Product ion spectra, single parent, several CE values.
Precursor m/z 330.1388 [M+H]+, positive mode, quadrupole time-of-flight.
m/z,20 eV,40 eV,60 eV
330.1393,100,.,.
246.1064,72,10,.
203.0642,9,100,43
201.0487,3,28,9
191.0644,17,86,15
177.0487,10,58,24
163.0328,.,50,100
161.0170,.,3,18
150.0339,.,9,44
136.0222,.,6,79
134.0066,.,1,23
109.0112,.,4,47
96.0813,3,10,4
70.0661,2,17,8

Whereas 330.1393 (C16H20N5OS+) is the most intense fragment under gentle conditions, 163.0328 (C8H7N2S+) prevails under harsh ones.
FORMULA	C16H19N5OS
SMILES	c1(CN2CCCN(c3nc4ccccc4s3)CC2)noc(C)n1
